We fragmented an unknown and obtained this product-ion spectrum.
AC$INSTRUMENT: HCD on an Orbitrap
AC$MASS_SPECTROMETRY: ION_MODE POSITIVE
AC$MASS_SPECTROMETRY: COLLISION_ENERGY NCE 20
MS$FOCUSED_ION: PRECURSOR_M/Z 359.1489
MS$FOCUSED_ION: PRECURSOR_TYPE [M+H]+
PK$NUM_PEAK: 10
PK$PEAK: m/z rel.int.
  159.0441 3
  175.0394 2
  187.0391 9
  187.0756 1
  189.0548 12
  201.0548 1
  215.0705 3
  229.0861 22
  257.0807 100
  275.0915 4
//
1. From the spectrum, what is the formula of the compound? C20H22O6
2. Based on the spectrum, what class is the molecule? Coumarins and derivatives
3. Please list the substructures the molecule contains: ester, methoxy, benzene ring
4. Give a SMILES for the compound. C=C1COC(c2c(OC)ccc3ccc(=O)oc23)C1OC(=O)CC(C)C
